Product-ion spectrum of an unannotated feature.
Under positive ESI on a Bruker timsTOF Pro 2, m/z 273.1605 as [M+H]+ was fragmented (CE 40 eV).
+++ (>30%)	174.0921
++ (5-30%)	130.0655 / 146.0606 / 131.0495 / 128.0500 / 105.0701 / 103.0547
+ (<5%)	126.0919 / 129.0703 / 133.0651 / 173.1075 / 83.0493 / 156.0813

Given [M+H]+, one obtains M = 273.1605 - 1.0073 = 272.1532 Da.
A 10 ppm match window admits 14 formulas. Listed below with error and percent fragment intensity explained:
C13H21FN2O3 -1.5 ppm, 7%
C7H22FN6O2P +2.3 ppm, 96%
C16H20N2O2 +2.7 ppm, 100%
C11H21ClN6 +5.9 ppm, 66%
C9H17FN8O +8.4 ppm, 73%
On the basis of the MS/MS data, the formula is C16H20N2O2 (+2.7 ppm; 8 rings and double bonds).
MS2 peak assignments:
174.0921 C11H12NO+, loss of C5H9NO
146.0606 C9H8NO+, loss of C7H13NO
131.0495 C9H7O+, loss of C7H14N2O
130.0655 C9H8N+, loss of C7H13NO2
128.0500 C9H6N+, loss of C7H15NO2
105.0701 C8H9+, loss of C8H12N2O2
103.0547 C8H7+, loss of C8H14N2O2
Explained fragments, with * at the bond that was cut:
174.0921 *CCN1CCc2ccccc2C1=O
146.0606 *N1CCc2ccccc2C1=O
131.0495 *CCc1ccccc1C(*)=O
105.0701 *CCc1ccccc1*
Our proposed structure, O=C(CC1CC1)NCCN1CCc2ccccc2C1=O, matches the formula C16H20N2O2.
